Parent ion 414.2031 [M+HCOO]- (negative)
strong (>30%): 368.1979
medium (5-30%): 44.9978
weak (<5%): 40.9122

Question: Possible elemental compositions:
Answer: C21H27N3O3 (-0.9 ppm), C13H29ClFN7O2 (-1.7 ppm), C16H27F4N3O2 (+2.6 ppm), C15H33Cl2N5O (-3.6 ppm); 20 CHNOPSFCl formulas within 5 ppm
Question: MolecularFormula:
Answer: C21H27N3O3
Question: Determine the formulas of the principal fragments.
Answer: 368.1979 C21H26N3O3-
Question: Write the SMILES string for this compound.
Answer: CCc1cccc2c(CC(=O)N3CCC4(CC3)NC(=O)C(CC)O4)c[nH]c12
Question: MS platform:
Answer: Orbitrap ID-X
Question: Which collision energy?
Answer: 20% (normalized)
